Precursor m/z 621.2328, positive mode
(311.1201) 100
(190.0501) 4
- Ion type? [2M+H]+
- Neutral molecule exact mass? 310.1129
- Empirical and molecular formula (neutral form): C15H16F2N2O3
- Suggested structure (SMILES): O=C1NCCOc2ccc(C(=O)N3CC(CC(F)F)C3)cc21
- MS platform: Bruker timsTOF Pro 2
- CE: 40 eV
- CCS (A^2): 238.4
